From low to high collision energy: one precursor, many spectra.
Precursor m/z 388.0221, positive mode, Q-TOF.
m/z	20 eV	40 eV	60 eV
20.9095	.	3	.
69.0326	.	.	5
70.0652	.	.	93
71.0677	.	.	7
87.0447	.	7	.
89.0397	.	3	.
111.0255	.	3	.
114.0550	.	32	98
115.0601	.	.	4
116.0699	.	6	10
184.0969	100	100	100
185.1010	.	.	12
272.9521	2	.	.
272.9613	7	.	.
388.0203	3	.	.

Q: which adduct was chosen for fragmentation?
[M+H]+
Key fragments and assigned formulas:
184.0969 C9H14NO3+; 114.0550 C5H8NO2+; 70.0652 C4H8N+
Elemental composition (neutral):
C15H18BrNO4S
Proposed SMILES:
O=C(O)C1CCCN1C(=O)CCCS(=O)c1ccc(Br)cc1
